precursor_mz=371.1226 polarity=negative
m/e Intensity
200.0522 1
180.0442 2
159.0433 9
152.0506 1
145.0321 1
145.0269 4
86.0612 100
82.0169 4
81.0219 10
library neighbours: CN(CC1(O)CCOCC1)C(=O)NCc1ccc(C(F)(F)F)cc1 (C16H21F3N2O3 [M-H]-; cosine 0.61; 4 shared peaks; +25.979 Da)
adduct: [M-H]-
formula: C17H19F3N2O4
precursor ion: C17H18F3N2O4-
groups: carboxylic acid; amide; lactam; benzene ring; trifluoromethyl
smiles: C1(=O)CC(NC(=O)C(C)(C)C(=O)O)CN1Cc1ccccc1C(F)(F)F
instrument: Bruker timsTOF Pro 2
collision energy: 60 eV
ccs: 179.9
